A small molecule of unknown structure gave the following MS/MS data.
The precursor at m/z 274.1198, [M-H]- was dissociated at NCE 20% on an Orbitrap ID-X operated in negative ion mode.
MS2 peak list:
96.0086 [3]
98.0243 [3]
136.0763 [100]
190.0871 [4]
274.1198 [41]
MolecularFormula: C14H17N3O3. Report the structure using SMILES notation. CCc1ccc(O)c(NC(=O)CCc2nc(C)no2)c1.
